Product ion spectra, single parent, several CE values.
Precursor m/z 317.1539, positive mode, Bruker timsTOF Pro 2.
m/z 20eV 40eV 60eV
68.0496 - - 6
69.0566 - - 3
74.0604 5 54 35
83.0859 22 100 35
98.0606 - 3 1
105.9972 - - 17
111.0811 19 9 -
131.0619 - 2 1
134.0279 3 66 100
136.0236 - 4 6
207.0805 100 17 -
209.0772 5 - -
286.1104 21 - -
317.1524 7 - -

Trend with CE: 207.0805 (C7H15N2O3S+) dominant early, 134.0279 (C4H8NO2S+) dominant late.
Q: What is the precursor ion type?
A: [M+H]+
Q: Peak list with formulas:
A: 286.1104 C13H20NO4S+; 207.0805 C7H15N2O3S+; 134.0279 C4H8NO2S+; 111.0811 C7H11O+; 105.9972 C2H4NO2S+; 83.0859 C6H11+; 74.0604 C3H8NO+
Q: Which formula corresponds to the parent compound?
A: C14H24N2O4S
Q: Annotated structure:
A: CNC(=O)CC1CS(=O)(=O)CCN1C(=O)CC1CCCC1
Q: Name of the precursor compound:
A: 2-[4-(2-cyclopentylacetyl)-1,1-dioxo-1lambda6-thiomorpholin-3-yl]-N-methylacetamide
